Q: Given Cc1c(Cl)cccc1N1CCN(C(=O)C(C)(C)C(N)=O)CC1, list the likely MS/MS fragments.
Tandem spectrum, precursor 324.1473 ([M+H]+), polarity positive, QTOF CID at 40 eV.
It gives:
237.0796;1.00 C12H14ClN2O+
208.0767;0.21
251.1313;0.19 C14H20ClN2+
209.0838;0.18 C11H14ClN2+
168.0582;0.15 C9H11ClN+
180.0581;0.10 C10H11ClN+
195.0682;0.09 C10H12ClN2+
110.0603;0.07 C6H8NO+
166.0421;0.06 C9H9ClN+
207.0685;0.06 C11H12ClN2+
